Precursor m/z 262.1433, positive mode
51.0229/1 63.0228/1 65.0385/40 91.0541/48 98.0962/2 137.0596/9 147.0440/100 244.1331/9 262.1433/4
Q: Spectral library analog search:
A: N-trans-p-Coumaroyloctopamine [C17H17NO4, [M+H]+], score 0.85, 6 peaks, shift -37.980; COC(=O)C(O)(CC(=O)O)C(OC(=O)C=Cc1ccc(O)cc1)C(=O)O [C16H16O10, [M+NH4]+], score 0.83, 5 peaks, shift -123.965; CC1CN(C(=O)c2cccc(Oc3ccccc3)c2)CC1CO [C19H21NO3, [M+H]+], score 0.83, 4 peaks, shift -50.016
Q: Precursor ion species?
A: [M+H]+
Q: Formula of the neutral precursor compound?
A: C15H19NO3
Q: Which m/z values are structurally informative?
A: 91.0541 = benzyl/tropylium
Q: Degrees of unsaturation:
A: 7
Q: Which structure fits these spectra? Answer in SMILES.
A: CC1(O)CCCN(C(=O)c2ccc3c(c2)CCO3)C1
Q: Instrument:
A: Orbitrap ID-X, MSn scans merged into one pseudo-MS2
Q: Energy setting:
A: NCE 20/30/40/60 merged
